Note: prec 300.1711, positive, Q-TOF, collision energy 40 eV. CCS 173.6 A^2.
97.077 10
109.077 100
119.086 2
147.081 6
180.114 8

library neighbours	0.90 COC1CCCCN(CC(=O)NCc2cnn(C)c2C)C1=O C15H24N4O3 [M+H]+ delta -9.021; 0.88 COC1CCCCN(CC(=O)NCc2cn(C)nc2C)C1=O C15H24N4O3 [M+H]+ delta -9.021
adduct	[M+H]+
candidate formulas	C10H21N9S (-0.8 ppm), C8H23FN7O2P (+1.1 ppm), C17H21N3O2 (+1.5 ppm), C12H24F3N3S (-1.6 ppm), C9H26ClN7S (-6.9 ppm); 23 CHNOPSFCl formulas within 10 ppm
formula	C17H21N3O2
fragments	180.114 C9H14N3O+, 147.081 C10H11O+, 109.077 C6H9N2+, 97.077 C5H9N2+
smiles	Cc1ccc2c(c1)CCC(C(=O)NCc1cc(C)nn1C)O2
